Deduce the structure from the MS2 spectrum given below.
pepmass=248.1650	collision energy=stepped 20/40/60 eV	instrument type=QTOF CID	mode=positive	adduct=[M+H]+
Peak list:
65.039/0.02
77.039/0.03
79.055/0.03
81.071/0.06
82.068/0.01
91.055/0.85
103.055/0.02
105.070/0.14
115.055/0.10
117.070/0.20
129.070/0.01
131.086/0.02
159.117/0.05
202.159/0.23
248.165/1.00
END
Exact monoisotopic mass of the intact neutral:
247.1572
Precursor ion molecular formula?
C15H22NO2+
MS2 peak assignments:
202.159 C14H20N+, 117.070 C9H9+, 91.055 C7H7+
Interpret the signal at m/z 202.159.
C14H20N+
Characteristic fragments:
77.039 = phenyl
From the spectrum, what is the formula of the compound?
C15H21NO2
Degree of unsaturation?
6
Canonical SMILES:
CC(C(=O)O)N1CCCC(C)(c2ccccc2)C1
